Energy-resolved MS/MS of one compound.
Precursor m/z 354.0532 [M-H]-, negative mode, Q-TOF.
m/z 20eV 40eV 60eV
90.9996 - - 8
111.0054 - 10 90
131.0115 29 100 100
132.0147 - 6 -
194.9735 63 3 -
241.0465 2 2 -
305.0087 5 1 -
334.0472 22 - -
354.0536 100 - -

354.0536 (C15H11F3N3O2S-) rules the low-energy spectrum, and 131.0115 (C6H2F3-) rules the high-energy one.
1. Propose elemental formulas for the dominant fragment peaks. 334.0472 C15H10F2N3O2S-, 194.9735 C6H2F3O2S-, 131.0115 C6H2F3-, 111.0054 C6HF2-
2. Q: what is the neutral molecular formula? C15H12F3N3O2S
3. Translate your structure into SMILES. CCNc1ccc(C#N)cc1NS(=O)(=O)c1ccc(F)c(F)c1F
4. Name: N-[5-cyano-2-(ethylamino)phenyl]-2,3,4-trifluorobenzene-1-sulfonamide
